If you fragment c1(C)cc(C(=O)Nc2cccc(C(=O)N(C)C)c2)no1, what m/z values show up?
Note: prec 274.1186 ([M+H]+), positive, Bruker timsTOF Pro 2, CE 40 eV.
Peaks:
DOMINANT, over 30%:
146.024 [C8H4NO2+], 110.024 [C5H4NO2+]
INTERMEDIATE, 5 to 30%:
118.029 [C7H4NO+], 229.061 [C12H9N2O3+], 90.034 [C6H4N+], 191.082 [C10H11N2O2+], 173.071 [C10H9N2O+], 145.076 [C9H9N2+]
CCS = 166.6
